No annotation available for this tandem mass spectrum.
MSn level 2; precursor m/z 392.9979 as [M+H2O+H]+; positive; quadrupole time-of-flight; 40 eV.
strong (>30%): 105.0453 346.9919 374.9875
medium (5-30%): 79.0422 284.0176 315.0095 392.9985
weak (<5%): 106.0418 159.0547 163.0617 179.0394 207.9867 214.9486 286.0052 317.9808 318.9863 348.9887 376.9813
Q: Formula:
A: C16H8Cl2N4OS
Q: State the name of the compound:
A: 5-[(3,4-dichlorophenyl)methylidene]-2-(pyridin-3-yl)-5H,6H-[1,2,4]triazolo[3,2-b][1,3]thiazol-6-one
Q: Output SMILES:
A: O=c1c(=Cc2ccc(Cl)c(Cl)c2)sc2nc(-c3cccnc3)nn12
